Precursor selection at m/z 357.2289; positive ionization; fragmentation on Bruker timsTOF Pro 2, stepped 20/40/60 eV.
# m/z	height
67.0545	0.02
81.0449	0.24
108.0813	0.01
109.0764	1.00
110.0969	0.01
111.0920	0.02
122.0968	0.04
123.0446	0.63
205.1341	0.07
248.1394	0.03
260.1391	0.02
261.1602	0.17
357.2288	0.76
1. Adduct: [M+H]+
2. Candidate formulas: C20H28N4O2 (+1.1 ppm), C10H29FN10OS (-4.0 ppm), C18H27F3N4 (+8.0 ppm); 34 CHNOPSFCl formulas within 10 ppm
3. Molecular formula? C20H28N4O2
4. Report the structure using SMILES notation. c1c(C)oc(C(=O)N(Cc2nccn2CC)C2CC23CCNCC3)c1C
